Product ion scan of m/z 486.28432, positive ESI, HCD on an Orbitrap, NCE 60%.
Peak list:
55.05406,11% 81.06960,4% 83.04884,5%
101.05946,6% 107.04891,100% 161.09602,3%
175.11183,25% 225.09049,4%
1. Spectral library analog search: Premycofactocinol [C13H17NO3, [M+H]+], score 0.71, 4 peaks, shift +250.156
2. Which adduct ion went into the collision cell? [M+NH4]+
3. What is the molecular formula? C28H36O6
4. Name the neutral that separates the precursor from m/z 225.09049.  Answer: C13H27NO4
5. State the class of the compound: Benzene and substituted derivatives / Diphenylmethanes
6. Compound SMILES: CCC(C)(Oc1ccc(C2(c3ccc(OC(C)(CC)C(=O)O)cc3)CCCCC2)cc1)C(=O)O
7. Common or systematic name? clinofibrate
